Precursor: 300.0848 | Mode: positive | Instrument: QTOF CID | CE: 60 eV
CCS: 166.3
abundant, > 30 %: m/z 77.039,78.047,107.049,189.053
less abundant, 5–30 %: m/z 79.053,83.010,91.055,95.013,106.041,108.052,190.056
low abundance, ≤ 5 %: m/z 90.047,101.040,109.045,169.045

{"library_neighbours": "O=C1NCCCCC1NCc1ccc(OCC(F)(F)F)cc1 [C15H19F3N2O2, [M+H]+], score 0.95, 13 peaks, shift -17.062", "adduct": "[M+H]+", "candidate_formulas": "C11H22ClNO2S2 (-1.8 ppm), C14H12F3NO3 (+2.0 ppm), C11H17Cl2F2N3 (+2.6 ppm), C9H13ClF3N5O (+4.9 ppm); 45 CHNOPSFCl formulas within 10 ppm", "formula": "C14H12F3NO3", "diagnostic_ions": "107.049 = hydroxybenzyl; 91.055 = benzyl/tropylium; 77.039 = phenyl", "smiles": "O=C(NCc1ccc(OCC(F)(F)F)cc1)c1ccco1"}
